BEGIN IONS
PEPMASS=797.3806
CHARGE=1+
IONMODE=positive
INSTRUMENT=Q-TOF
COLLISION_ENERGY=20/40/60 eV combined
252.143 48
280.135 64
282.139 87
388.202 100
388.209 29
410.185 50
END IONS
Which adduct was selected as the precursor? [2M+Na]+. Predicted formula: C24H25N3O2. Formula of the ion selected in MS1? C48H50N6NaO4+. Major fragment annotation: 280.135 C18H18NO2+. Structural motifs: amide, benzene ring, pyridine, piperidine. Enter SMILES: c1cccc2c(CC(=O)N3CCCC(C(=O)Nc4cccc(C)n4)C3)cccc12.
